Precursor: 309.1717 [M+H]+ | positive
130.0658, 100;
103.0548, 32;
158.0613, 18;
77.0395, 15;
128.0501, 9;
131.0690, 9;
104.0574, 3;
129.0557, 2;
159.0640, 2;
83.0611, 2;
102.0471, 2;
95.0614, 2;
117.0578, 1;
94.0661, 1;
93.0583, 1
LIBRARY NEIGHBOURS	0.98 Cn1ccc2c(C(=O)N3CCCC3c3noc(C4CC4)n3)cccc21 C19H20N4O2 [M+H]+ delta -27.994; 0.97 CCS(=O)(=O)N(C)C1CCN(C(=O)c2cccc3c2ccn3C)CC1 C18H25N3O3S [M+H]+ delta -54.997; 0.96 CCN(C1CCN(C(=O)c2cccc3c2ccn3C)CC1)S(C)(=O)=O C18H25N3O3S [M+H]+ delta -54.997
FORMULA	C18H20N4O
GROUPS	amide, benzene ring, indole, pyrrolidine, pyrazole
SMILES	Cn1nccc1C1CCCN1C(=O)c1cccc2c1ccn2C
INSTRUMENT	Bruker timsTOF Pro 2
COLLISION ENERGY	60 eV
CCS	178.3
